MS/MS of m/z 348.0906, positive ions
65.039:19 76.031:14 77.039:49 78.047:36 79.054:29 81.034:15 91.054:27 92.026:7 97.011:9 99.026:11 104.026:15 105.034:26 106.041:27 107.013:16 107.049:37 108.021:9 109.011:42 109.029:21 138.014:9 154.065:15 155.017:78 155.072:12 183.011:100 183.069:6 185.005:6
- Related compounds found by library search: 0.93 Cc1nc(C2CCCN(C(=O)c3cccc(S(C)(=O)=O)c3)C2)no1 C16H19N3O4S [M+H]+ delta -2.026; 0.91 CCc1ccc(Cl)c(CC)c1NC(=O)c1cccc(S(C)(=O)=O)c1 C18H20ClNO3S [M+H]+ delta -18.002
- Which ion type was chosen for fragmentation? [M+H]+
- Neutral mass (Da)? 347.0827
- What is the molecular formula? C17H17NO5S
- Top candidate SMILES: CS(=O)(=O)c1cccc(C(=O)Nc2ccc3c(c2)OCCCO3)c1
- Best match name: N-(3,4-dihydro-2H-1,5-benzodioxepin-7-yl)-3-methanesulfonylbenzamide
- MS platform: Bruker timsTOF Pro 2
- Collision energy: 60 eV
- CCS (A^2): 188.5
